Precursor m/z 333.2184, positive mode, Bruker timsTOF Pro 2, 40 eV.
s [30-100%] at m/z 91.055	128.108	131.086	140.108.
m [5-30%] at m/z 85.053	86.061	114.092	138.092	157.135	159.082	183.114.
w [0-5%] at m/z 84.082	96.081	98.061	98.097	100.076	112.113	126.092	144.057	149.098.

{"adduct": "[M+H]+", "formula": "C19H28N2O3", "smiles": "CC(O)(CCc1ccccc1)C(=O)NCC1CN(C2CC2)CCO1"}
